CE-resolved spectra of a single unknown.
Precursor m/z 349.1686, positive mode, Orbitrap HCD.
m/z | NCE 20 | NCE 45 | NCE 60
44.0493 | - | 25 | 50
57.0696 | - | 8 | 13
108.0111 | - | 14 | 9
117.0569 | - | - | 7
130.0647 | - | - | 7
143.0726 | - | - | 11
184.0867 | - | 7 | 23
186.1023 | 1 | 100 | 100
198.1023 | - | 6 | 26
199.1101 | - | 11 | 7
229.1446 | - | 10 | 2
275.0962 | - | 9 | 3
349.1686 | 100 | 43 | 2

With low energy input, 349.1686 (C17H25N4O2S+) is the prominent product ion; with high energy input, 186.1023 (C11H12N3+) is.
1. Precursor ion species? [M+H]+
2. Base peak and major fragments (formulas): 229.1446 C13H17N4+, 199.1101 C12H13N3+, 198.1023 C12H12N3+, 186.1023 C11H12N3+, 184.0867 C11H10N3+, 108.0111 C2H6NO2S+, 57.0696 C4H9+, 44.0493 C2H6N+
3. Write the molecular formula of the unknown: C17H24N4O2S
4. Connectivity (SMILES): CCCCS(=O)(=O)NCCn1nc(-c2ccccn2)cc1C1CC1
